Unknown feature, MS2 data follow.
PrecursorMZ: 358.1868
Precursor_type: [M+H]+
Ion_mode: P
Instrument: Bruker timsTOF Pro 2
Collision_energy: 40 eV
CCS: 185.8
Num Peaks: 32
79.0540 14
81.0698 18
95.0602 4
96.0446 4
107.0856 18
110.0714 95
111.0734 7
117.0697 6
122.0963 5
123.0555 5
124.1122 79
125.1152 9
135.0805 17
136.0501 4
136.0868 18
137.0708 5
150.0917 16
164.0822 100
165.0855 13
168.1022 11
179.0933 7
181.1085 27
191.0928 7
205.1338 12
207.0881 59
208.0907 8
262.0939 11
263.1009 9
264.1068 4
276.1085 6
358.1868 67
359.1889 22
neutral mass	357.1801
precursor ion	C18H24N5O3+
fragments	207.0881 C9H11N4O2+, 181.1085 C8H13N4O+, 164.0822 C8H10N3O+, 124.1122 C8H14N+, 110.0714 C5H8N3+
formula	C18H23N5O3
rdbe	10
groups	lactam, imide, urea, pyrrolidine, pyrazole
smiles	Cn1cc(N2CCC(N3C(=O)C4CC5CCCCC5N4C3=O)C2=O)cn1
